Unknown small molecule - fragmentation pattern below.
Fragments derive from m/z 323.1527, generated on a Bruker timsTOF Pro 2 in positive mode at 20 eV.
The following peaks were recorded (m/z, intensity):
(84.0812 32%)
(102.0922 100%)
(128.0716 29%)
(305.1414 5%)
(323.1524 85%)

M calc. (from [M+H]+): 323.1527 - 1.0073 = 322.1454 Da
Elemental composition C17H23ClN2O2 (+1.9 ppm, RDBE 7), picked from 38 formulas within 10 ppm.
Fragment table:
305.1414 C17H22ClN2O+, loss of water (H2O)
128.0716 C6H10NO2+, loss of C11H14ClN
102.0922 C5H12NO+, loss of C12H12ClNO
84.0812 C5H10N+, loss of C12H14ClNO2; tetrahydropyridinium (piperidine type)
Fragments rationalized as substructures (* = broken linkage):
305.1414 *C1CCN(C(=O)NC2CCC(c3cccc(Cl)c3)C2)CC1
128.0716 *C(=O)N1CCC(O)CC1
102.0922 *N1CCC(O)CC1
Everything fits O=C(NC1CCC(c2cccc(Cl)c2)C1)N1CCC(O)CC1, a C17H23ClN2O2 molecule.
